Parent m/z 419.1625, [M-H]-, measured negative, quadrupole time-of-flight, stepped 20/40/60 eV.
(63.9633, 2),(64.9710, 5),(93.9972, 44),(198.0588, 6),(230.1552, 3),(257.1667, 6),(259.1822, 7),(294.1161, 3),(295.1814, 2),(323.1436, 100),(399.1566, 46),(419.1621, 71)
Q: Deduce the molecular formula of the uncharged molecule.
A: C19H27F3N2O3S
Q: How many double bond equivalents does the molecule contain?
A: 6
Q: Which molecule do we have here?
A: N-cyclohexyl-3,4-dimethyl-5-(methylsulfamoyl)-N-(3,3,3-trifluoropropyl)benzamide
Q: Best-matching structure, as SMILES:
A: CNS(=O)(=O)c1cc(C(=O)N(CCC(F)(F)F)C2CCCCC2)cc(C)c1C
